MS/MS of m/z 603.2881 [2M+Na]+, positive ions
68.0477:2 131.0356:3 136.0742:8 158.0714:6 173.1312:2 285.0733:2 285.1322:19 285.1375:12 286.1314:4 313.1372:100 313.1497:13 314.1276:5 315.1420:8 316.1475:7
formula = C13H18N6O2
rdbe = 8
smiles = CC(C)C(=O)NCCNC(=O)c1cnc2c(c1)nnn2C
instrument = Bruker timsTOF Pro 2
collision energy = 60 eV
ccs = 238.8
